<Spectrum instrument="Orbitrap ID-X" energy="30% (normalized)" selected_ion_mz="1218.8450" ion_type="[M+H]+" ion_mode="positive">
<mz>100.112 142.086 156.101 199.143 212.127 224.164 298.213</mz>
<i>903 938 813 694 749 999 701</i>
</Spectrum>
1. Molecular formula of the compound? C62H111N11O13
2. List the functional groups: lactam; alcohol
3. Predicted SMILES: CC=CCC(C)C(O)C1C(=O)NC(C(C)O)C(=O)N(C)CC(=O)N(C)C(CC(C)C)C(=O)NC(C(C)C)C(=O)N(C)C(CC(C)C)C(=O)NC(C)C(=O)NC(C)C(=O)N(C)C(CC(C)C)C(=O)N(C)C(CC(C)C)C(=O)N(C)C(C(C)C)C(=O)N1C
4. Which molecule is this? Cyclosporin C
